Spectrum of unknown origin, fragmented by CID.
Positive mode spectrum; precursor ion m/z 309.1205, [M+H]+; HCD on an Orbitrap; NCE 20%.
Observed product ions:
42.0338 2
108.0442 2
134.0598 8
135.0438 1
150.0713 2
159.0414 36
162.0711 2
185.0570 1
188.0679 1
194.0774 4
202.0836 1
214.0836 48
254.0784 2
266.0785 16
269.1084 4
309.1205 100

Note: [M+H]+ assumed; M = 309.1205 - 1.0073 = 308.1132 Da.
My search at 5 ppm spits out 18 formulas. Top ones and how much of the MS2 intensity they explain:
C10H17FN4O6 0.0 ppm, 59%
C14H12N8O -0.6 ppm, 90%
C16H15F3N2O -1.4 ppm, 96%
C11H21N2O6P -1.6 ppm, 84%
C11H13FN8O2 -4.3 ppm, 81%
m/z 150.0713: C9H9FN+ (C16H15F3N2O); unassigned (C14H12N8O).
Taking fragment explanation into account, C16H15F3N2O ranks highest (-1.4 ppm; RDBE 9).
MS2 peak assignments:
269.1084 C16H14FN2O+, loss of F2H2
214.0836 C11H11F3N+, loss of C5H5NO
194.0774 C11H10F2N+, loss of C5H6FNO
159.0414 C8H6F3+, loss of C8H10N2O
134.0598 C8H8NO+, loss of C8H8F3N
Fragment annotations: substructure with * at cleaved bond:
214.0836 *C1CN(Cc2ccccc2C(F)(F)F)C1
159.0414 *Cc1ccccc1C(F)(F)F
134.0598 *CC(C*)Oc1ccncc1
The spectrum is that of 4-[(1-{[2-(trifluoromethyl)phenyl]methyl}azetidin-3-yl)oxy]pyridine, C16H15F3N2O, SMILES c1cccc(CN2CC(Oc3ccncc3)C2)c1C(F)(F)F.
